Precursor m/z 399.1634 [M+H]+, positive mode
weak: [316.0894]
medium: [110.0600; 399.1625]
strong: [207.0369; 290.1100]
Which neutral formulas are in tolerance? C12H23FN6O8 (0.0 ppm), C21H20F2N4O2 (+1.7 ppm), C15H31ClN4O2S2 (-3.9 ppm), C11H24FN8O5P (-7.6 ppm); 132 CHNOPSFCl formulas within 10 ppm. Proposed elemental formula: C21H20F2N4O2. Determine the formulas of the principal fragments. 290.1100 C15H14F2N3O+, 207.0369 C10H5F2N2O+, 110.0600 C6H8NO+. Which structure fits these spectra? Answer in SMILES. C1CC(Oc2ccc(C)cn2)CCN1C(=O)c1c[nH]nc1-c1c(F)cccc1F. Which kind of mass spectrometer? Bruker timsTOF Pro 2. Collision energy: 20 eV. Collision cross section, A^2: 186.2.
